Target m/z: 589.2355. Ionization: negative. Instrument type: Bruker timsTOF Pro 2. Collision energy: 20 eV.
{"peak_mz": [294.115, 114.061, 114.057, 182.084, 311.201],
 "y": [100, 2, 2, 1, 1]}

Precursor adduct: [2M-H]-. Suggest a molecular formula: C15H18FNO4. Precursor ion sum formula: C30H35F2N2O8-. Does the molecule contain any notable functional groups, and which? carboxylic acid; amide; benzene ring; pyrrolidine; aryl fluoride. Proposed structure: O=C(O)C1CCCN1C(=O)CCCOc1ccccc1F.
